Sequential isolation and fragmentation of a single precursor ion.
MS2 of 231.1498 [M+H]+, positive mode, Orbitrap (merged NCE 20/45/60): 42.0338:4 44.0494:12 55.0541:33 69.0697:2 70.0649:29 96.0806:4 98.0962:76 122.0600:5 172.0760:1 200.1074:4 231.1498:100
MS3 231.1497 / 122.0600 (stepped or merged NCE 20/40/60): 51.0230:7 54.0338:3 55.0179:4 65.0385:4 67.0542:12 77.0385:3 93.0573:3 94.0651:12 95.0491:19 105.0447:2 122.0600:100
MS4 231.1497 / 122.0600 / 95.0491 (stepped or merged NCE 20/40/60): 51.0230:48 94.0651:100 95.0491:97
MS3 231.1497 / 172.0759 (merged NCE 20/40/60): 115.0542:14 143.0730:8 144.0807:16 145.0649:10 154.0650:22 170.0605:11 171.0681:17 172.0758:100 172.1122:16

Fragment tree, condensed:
C14H19N2O+, minus C3H9N gives C11H10NO+
{"formula": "C14H18N2O", "smiles": "CN1CCC(c2c[nH]c3ccc(O)cc23)CC1"}
